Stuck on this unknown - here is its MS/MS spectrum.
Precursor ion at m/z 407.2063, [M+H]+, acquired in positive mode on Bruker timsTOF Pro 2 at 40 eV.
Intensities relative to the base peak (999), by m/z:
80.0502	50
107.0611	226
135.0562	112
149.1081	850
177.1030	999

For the [M+H]+ case the neutral comes to 407.2063 - 1.0073 = 406.1990 Da.
Formula: C21H25F3N4O, +2.4 ppm, RDBE 10 (one of 102 candidates at 10 ppm).
Can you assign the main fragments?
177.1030 C10H13N2O+, loss of C11H13F3N2
135.0562 C7H7N2O+, loss of C14H19F3N2
Spectrum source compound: CCCn1ncc(C(=O)NC2CCN(c3ccc(C(F)(F)F)cc3)C2)c1C1CC1, C21H25F3N4O.
